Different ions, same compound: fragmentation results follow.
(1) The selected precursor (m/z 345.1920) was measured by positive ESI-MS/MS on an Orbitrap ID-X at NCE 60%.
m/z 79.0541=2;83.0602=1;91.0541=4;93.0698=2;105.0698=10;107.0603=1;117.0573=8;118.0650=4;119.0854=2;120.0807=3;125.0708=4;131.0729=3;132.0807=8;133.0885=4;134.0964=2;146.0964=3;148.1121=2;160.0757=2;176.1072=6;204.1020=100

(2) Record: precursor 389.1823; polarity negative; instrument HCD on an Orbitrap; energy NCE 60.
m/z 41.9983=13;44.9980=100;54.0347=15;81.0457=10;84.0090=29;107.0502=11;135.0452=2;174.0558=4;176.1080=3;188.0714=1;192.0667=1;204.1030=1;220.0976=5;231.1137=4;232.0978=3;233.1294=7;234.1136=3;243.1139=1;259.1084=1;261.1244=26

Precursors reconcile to 344.1847 from 345.1920 as [M+H]+; 344.1841 from 389.1823 as [M+HCOO]-.
FORMULA: C18H24N4O3
FRAGMENTS: from the [M+H]+ precursor, 204.1020 C12H14NO2+, 176.1072 C11H14NO+, 132.0807 C9H10N+, 117.0573 C8H7N+, 91.0541 C7H7+
SMILES: Cn1nccc1C(O)CNC(=O)c1ccc(N2CCOCC2)c(C)c1
